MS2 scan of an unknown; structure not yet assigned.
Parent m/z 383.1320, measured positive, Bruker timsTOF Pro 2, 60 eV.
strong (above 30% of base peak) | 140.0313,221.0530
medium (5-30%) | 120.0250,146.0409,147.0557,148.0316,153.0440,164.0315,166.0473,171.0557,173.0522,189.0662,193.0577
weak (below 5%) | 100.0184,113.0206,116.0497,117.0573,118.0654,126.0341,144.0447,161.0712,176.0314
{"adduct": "[M+H]+", "formula": "C20H16F2N4O2", "smiles": "Cc1cn(-c2c(F)cccc2F)nc1C(=O)Nc1ccc2c(c1)CCC(=O)N2"}
